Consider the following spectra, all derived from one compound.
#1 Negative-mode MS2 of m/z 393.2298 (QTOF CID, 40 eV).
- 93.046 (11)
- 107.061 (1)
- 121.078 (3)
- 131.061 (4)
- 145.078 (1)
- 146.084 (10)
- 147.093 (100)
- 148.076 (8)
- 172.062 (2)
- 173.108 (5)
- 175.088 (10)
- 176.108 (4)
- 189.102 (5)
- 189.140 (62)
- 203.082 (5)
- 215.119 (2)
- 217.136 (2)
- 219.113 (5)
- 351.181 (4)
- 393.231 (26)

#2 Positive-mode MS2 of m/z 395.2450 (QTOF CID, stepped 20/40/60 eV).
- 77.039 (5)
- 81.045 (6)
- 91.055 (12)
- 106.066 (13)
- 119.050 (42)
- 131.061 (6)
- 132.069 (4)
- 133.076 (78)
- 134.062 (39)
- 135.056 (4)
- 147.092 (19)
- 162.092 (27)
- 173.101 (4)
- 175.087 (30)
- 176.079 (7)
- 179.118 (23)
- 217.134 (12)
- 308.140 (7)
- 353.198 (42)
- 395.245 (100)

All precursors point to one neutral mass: 394.2371 from 393.2298 as [M-H]-; 394.2377 from 395.2450 as [M+H]+.
Elemental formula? C23H30N4O2. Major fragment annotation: from the [M-H]- precursor, 189.140 C12H17N2-; 175.088 C10H11N2O-; 147.093 C9H11N2-; 146.084 C9H10N2-; 93.046 C5H5N2-. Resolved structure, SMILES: C(=O)(c1cccc(CNC(=O)C2C3CCC2(c2ccnn2C(C)C)C3)c1)N(C)C.
